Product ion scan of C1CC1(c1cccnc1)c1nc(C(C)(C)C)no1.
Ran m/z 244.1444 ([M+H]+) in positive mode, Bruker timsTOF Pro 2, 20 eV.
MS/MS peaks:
<peaks>
118.066 : 796 (C8H8N+)
146.060 : 370 (C9H8NO+)
188.082 : 985 (C10H10N3O+)
244.145 : 1000 (C14H18N3O+)
</peaks>
